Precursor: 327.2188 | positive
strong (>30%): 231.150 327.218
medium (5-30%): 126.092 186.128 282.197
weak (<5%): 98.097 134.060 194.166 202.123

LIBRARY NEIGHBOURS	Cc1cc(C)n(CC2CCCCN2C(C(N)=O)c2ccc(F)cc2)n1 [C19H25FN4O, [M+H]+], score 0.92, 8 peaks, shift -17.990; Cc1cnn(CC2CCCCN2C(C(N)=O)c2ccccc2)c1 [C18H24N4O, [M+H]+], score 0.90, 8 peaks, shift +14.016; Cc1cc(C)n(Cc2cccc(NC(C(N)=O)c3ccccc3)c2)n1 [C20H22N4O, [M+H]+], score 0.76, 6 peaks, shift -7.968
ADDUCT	[M+H]+
CANDIDATE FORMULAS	C19H26N4O (+2.6 ppm), C18H31ClN2O (-3.0 ppm), C15H31FO6 (+3.2 ppm), C12H31N4O4P (+9.9 ppm); 20 CHNOPSFCl formulas within 10 ppm
FORMULA	C19H26N4O
PRECURSOR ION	C19H27N4O+
GROUPS	amide, tertiary amine, benzene ring, piperidine, pyrazole
SMILES	Cc1cc(C)n(CC2CCCCN2C(C(N)=O)c2ccccc2)n1
INSTRUMENT	Bruker timsTOF Pro 2
COLLISION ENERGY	20 eV
CCS	174.2
